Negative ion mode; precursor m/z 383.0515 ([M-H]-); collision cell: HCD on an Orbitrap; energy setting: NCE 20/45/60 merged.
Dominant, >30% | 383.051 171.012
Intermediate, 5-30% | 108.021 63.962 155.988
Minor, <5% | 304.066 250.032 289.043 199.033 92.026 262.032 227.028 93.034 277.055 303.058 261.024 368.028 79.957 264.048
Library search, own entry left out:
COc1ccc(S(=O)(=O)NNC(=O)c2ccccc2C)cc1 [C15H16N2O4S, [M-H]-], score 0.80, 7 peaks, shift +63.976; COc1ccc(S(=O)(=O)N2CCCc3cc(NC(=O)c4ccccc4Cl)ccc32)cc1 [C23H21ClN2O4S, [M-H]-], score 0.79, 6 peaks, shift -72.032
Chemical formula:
C19H16N2O3S2
Substructure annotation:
methoxy; aniline nitrogen; nitrile; sulfonamide; benzene ring; thiophene
What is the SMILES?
c1(C)ccc(-c2csc(C#N)c2)cc1NS(=O)(=O)c1ccc(OC)cc1
